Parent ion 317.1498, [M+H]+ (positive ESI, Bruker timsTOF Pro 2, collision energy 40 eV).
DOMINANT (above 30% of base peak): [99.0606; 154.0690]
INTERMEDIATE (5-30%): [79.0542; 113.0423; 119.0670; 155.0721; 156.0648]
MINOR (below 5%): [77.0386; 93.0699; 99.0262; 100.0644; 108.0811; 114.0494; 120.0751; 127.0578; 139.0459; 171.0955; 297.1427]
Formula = C15H22F2N2OS
Precursor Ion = C15H23F2N2OS+
Neutral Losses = FH (hydrogen fluoride) to 297.1427
Smiles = CC(C)(C)c1csc(CNC(=O)C2CCC(F)(F)CC2)n1
